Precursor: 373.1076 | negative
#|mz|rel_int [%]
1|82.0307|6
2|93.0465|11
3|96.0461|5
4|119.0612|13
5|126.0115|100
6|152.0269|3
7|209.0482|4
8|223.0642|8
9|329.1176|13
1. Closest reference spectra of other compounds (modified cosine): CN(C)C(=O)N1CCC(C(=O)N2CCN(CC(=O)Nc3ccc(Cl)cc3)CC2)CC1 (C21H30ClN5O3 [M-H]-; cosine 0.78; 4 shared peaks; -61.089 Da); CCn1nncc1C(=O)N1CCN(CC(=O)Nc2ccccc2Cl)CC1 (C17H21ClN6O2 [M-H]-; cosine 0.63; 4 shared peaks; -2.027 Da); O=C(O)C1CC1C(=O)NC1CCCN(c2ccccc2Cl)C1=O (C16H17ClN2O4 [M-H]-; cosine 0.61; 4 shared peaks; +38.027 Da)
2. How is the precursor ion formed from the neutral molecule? [M-H]-
3. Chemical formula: C18H19ClN4O3
4. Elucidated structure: O=C(CN1CCN(c2cccc(C(=O)O)n2)CC1)Nc1ccc(Cl)cc1
5. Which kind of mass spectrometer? Bruker timsTOF Pro 2
6. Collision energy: 40 eV
7. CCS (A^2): 188.2
